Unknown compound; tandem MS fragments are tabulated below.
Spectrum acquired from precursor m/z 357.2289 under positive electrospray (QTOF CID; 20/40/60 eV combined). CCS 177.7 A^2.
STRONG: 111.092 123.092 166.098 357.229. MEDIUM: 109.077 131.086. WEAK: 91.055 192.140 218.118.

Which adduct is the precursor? [M+H]+. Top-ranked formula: C20H28N4O2. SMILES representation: Cc1nn(C)c(C)c1CNC(=O)N1CCOC(CCc2ccccc2)C1.
